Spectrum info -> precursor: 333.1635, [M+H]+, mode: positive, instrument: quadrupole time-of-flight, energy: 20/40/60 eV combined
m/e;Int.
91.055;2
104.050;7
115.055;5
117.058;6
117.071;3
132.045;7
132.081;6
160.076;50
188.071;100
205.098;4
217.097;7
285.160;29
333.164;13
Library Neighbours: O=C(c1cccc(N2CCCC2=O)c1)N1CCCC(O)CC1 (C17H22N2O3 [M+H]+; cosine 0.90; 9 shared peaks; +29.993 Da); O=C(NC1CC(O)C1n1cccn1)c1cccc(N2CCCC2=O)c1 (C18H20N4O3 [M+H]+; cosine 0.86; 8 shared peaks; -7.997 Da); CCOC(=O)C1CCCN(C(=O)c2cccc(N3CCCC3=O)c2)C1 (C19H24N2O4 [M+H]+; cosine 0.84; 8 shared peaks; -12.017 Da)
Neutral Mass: 332.1558
Formula: C18H24N2O2S
Neutral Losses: CH4S (methanethiol) to 285.160
Smiles: CSC1CCCCN(C(=O)c2cccc(N3CCCC3=O)c2)C1
